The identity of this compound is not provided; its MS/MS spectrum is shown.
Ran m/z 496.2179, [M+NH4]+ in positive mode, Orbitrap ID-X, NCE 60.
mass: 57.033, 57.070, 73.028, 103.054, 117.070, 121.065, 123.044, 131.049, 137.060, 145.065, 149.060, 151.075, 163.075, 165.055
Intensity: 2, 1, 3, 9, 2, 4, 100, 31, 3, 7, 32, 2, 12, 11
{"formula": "C24H30O10", "class": "Diarylheptanoids / Linear diarylheptanoids", "smiles": "O=C(CCc1ccc(O)c(O)c1)CC(CCc1ccc(O)c(O)c1)OC1OCC(O)C(O)C1O", "name": "Oregonin", "reported_from": "Alnus hirsuta, Alnus japonica, Alnus serrulatoides, Alnus rubra, among others"}
